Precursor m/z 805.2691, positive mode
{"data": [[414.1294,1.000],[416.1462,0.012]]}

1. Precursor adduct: [2M+Na]+
2. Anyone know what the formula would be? C21H20F3NO3
3. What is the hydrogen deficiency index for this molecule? 11
4. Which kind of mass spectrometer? Bruker timsTOF Pro 2
5. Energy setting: 40 eV
6. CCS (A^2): 278.5
